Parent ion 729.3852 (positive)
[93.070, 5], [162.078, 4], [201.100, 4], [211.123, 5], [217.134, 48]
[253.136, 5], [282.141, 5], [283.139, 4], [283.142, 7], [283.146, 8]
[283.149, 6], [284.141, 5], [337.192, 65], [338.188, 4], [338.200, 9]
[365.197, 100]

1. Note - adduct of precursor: [2M+H]+
2. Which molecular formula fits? C21H24N4O2
3. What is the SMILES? C#CCCC1(CCC(=O)Nc2ccc3c(c2)CCC(=O)N3CC2CC2)N=N1
4. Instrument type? Bruker timsTOF Pro 2
5. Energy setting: 20/40/60 eV combined
6. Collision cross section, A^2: 285.8
